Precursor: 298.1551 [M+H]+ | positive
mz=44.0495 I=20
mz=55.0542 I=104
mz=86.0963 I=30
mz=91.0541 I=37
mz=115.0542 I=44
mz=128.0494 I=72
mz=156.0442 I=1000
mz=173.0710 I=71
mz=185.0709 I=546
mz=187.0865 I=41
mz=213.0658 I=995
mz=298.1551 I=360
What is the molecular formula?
C17H19N3O2
Peak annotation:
213.0658 C12H9N2O2+, 187.0865 C11H11N2O+, 185.0709 C11H9N2O+, 173.0710 C10H9N2O+, 156.0442 C10H6NO+, 55.0542 C4H7+
SMILES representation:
CN(CC1CC1)C(=O)Cn1ccc(-c2ccccc2)nc1=O
Instrument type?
Orbitrap ID-X
Energy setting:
stepped or merged NCE 20/30/60
